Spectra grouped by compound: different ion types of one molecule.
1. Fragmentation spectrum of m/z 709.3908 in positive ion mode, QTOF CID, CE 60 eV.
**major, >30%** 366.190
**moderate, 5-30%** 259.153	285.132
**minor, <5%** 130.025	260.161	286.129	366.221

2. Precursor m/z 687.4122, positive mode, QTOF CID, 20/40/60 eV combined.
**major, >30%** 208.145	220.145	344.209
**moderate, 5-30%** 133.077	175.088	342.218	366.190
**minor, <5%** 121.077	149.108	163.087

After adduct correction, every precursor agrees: 343.2008 from 709.3908 as [2M+Na]+, 343.2025 from 687.4122 as [2M+H]+.
Question: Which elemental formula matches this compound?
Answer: C18H25N5O2
Question: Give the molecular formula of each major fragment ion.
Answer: from the [2M+H]+ precursor, 344.209 C18H26N5O2+, 220.145 C12H18N3O+, 208.145 C11H18N3O+, 175.088 C10H11N2O+, 133.077 C8H9N2+
Question: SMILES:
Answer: CCN1C(=O)CCC(CNC(=O)c2[nH]ccc2C)C1c1cnn(C)c1
